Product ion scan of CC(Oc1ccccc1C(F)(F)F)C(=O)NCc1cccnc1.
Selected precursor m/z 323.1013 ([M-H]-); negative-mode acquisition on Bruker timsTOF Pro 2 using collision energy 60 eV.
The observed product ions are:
> m/z 211.0690: 3
> m/z 161.0224: 100 C7H4F3O-
> m/z 141.0159: 11 C7H3F2O-
> m/z 121.0094: 18 C7H2FO-
> m/z 113.0199: 3 C6H3F2-
> m/z 93.0143: 7
> m/z 73.0081: 4 C6H-
Collision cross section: 169.9
